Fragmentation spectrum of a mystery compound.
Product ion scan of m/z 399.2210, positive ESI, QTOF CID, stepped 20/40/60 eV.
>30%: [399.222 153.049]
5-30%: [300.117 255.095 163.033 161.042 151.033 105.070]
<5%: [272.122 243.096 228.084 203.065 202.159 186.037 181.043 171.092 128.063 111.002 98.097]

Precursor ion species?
[M+H]+
From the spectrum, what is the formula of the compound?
C22H30N4OS
Deduced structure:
O=C(NCc1cccc(CN2CCCCCC2)c1)C1CCCN1c1nccs1
